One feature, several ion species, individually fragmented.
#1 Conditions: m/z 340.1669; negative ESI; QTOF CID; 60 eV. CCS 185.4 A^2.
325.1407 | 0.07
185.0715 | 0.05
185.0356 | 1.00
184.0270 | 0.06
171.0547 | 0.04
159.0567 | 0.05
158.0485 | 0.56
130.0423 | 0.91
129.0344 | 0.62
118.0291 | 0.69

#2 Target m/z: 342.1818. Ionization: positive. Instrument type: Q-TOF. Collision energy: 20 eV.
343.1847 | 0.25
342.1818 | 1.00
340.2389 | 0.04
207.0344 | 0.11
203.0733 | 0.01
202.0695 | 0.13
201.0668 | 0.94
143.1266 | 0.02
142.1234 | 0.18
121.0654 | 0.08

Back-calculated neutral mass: 341.1742 from 340.1669 as [M-H]-, 341.1745 from 342.1818 as [M+H]+.
1. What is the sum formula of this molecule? C19H23N3O3
2. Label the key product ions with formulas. from the [M+H]+ precursor, 201.0668 C11H9N2O2+; 142.1234 C8H16NO+; 121.0654 C8H9O+
3. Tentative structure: COc1ccc(-c2n[nH]cc2C(=O)N2CCOC3CCCCC32)cc1
4. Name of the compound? 4-[3-(4-methoxyphenyl)-1H-pyrazole-4-carbonyl]-octahydro-2H-1,4-benzoxazine
